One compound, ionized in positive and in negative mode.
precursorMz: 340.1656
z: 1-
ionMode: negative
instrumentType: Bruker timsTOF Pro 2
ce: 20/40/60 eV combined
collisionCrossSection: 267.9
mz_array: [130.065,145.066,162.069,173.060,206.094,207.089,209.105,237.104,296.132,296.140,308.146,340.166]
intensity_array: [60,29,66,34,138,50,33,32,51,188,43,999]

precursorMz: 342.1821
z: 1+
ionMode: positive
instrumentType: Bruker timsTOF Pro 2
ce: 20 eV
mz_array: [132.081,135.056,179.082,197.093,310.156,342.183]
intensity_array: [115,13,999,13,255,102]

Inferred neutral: 341.1729 from 340.1656 as [M-H]-, 341.1748 from 342.1821 as [M+H]+
Which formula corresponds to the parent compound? C19H23N3O3
Key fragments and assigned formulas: from the [M+H]+ precursor, 310.156 C18H20N3O2+; 179.082 C9H11N2O2+; 132.081 C9H10N+
Compound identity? rac-1-[(5R,7S)-5,7-dimethyl-1H,4H,5H,7H-pyrano[3,4-c]pyrazole-3-carbonyl]-3-methoxy-3-phenylazetidine
Write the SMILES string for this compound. COC1(c2ccccc2)CN(C(=O)c2n[nH]c3c2CC(C)OC3C)C1
